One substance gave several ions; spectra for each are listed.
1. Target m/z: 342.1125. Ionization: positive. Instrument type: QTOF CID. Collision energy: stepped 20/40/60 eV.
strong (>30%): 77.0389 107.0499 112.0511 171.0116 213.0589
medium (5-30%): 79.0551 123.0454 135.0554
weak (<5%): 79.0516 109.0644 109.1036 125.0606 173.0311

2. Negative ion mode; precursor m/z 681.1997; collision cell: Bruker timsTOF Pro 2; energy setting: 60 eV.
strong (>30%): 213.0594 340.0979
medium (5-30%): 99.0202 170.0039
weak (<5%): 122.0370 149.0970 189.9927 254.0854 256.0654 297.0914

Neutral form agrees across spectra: 341.1052 from 342.1125 as [M+H]+; 341.1035 from 681.1997 as [2M-H]-.
Question: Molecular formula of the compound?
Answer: C14H19N3O5S
Question: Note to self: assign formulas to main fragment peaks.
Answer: from the [2M-H]- precursor, 254.0854 C12H16NO3S-; 213.0594 C10H13O3S-; 189.9927 C4H4N3O4S-; 99.0202 C3H3N2O2-
Question: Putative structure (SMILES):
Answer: N(CCc1nc(=O)o[nH]1)S(=O)(=O)c1ccc(OC(C)C)c(C)c1
